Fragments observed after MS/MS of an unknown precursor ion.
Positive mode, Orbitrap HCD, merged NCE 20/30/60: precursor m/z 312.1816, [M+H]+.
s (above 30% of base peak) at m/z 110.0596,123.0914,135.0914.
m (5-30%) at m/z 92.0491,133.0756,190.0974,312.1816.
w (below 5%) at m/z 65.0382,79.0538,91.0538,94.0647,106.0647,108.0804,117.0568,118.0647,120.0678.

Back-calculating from [M+H]+, 312.1816 - 1.0073 yields a neutral mass of 311.1743 Da.
Considering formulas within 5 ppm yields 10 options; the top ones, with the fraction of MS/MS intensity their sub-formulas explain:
C17H21N5O -0.9 ppm, 100%
C12H21F4N5 +3.3 ppm, 22%
C16H25NO5 +3.4 ppm, 29%
C14H22FN5O2 -4.6 ppm, 100%
Candidate C17H21N5O preferred (-0.9 ppm, RDBE 10); candidates such as C14H22FN5O2 achieve the same coverage only with more heteroatom kinds.
With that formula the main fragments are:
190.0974 C10H12N3O+, loss of C7H10N2
135.0914 C8H11N2+, loss of C9H11N3O
133.0756 C8H9N2+, loss of C9H13N3O
123.0914 C7H11N2+, loss of C10H11N3O
92.0491 C6H6N+, loss of C11H16N4O
Verdict: CN(C)c1ncccc1CNC(=O)c1ncnc2c1CCCC2 (formula C17H21N5O).
